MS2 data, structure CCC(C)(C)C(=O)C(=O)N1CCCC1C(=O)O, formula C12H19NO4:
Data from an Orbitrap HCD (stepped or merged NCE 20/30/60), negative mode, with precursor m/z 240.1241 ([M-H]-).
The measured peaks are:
168.139:100[C10H18NO-] 240.123:62[C12H18NO4-] 40.019:15[C2H2N-] 66.034:9[C4H4N-] 212.128:4[C11H18NO3-] 140.108:4[C8H14NO-] 115.076:3[C6H11O2-] 96.045:3[C5H6NO-]
